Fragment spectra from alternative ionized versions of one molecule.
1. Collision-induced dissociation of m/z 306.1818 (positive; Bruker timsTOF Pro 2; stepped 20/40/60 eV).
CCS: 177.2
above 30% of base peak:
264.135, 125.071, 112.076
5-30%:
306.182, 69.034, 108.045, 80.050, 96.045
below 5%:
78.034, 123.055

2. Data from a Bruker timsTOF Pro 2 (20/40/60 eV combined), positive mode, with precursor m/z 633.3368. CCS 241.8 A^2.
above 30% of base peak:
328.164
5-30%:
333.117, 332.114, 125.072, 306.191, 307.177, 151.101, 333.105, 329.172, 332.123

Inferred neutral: 305.1745 from 306.1818 as [M+H]+; 305.1738 from 633.3368 as [2M+Na]+
Question: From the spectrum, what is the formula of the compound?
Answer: C16H23N3O3
Question: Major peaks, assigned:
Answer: from the [M+H]+ precursor, 264.135 C13H18N3O3+, 125.071 C6H9N2O+, 112.076 C6H10NO+, 108.045 C6H6NO+, 69.034 C4H5O+
Question: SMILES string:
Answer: CCCOc1cc(CNC(=O)C2CC(C)CC(=O)N2)ccn1
Question: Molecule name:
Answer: (2S,4S)-4-methyl-6-oxo-N-[(2-propoxypyridin-4-yl)methyl]piperidine-2-carboxamide
